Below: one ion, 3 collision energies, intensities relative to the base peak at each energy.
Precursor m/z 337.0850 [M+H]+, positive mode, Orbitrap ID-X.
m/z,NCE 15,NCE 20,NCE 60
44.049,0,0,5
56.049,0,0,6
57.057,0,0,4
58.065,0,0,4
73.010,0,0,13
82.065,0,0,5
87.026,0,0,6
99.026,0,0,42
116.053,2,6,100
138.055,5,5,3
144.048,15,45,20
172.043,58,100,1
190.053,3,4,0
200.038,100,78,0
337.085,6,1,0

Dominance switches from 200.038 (C8H10NO3S+) to 116.053 (C5H10NS+) across the collision energy range.
Q: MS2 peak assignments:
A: 200.038 C8H10NO3S+, 172.043 C7H10NO2S+, 144.048 C6H10NOS+, 116.053 C5H10NS+, 99.026 C5H7S+, 73.010 C3H5S+
Q: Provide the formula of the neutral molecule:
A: C15H16N2O5S
Q: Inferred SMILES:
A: CC1SC(C)C(=O)N(CC(=O)Nc2ccc3c(c2)OCO3)C1=O
